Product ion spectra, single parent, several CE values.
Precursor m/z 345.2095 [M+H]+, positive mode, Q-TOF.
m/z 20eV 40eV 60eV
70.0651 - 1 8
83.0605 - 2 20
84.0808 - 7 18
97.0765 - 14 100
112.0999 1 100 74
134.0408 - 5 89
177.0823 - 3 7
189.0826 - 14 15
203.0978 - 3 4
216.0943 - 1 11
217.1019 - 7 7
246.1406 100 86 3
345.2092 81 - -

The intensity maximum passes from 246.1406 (C14H17FN3+) at low energy to 97.0765 (C5H9N2+) at high energy.
FRAGMENTS: 246.1406 C14H17FN3+; 216.0943 C12H11FN3+; 189.0826 C11H10FN2+; 134.0408 C8H5FN+; 112.0999 C6H12N2+; 97.0765 C5H9N2+; 84.0808 C5H10N+; 83.0605 C4H7N2+
FORMULA: C19H25FN4O
SMILES: CC(C(=O)N1CCCC1)N1CCN(Cc2cc(F)ccc2C#N)CC1
